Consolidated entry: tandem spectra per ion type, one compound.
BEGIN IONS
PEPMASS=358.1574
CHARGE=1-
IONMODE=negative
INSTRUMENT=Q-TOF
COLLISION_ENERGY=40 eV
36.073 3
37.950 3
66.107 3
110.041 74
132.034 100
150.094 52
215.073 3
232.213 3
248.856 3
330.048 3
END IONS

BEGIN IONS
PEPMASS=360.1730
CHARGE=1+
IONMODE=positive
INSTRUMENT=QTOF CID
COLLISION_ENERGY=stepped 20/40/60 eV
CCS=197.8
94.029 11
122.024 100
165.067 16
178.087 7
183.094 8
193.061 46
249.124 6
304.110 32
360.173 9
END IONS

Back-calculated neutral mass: 359.1647 from 358.1574 as [M-H]-; 359.1657 from 360.1730 as [M+H]+.
{"formula": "C19H22FN3O3", "fragments": "from the [M+H]+ precursor, 304.110 C15H15FN3O3+, 249.124 C13H17N2O3+, 193.061 C9H9N2O3+, 183.094 C9H12FN2O+, 94.029 C5H4NO+", "smiles": "CC(C)COc1ccc(C(=O)N(C)CC(=O)Nc2ccc(F)cc2)cn1"}
